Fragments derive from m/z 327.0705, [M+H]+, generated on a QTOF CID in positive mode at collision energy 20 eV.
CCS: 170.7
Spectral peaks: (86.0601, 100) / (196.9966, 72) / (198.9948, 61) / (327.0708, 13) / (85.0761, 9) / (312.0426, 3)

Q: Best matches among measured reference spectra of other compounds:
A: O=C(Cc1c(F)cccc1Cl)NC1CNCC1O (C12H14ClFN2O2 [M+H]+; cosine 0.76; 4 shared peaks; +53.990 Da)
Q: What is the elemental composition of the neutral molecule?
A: C14H19BrN2O2
Q: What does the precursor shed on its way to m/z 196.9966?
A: C5H10N2O2
Q: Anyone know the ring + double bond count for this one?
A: 6
Q: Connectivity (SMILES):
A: CC(C)(C(=O)NCCCC(N)=O)c1ccc(Br)cc1
